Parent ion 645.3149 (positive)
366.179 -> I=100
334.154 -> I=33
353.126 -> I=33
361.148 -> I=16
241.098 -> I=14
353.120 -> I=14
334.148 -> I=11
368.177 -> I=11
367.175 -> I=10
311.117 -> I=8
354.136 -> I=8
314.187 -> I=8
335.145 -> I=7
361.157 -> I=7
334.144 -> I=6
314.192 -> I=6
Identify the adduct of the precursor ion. [2M+Na]+
From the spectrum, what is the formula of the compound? C18H21N3O2
Present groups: amide, benzene ring, furan, pyrazole
Putative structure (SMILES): Cc1cccc2oc(C(=O)NC(C)c3cnn(C(C)C)c3)cc12
Instrument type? Bruker timsTOF Pro 2
Collision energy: 40 eV
CCS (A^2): 257.8
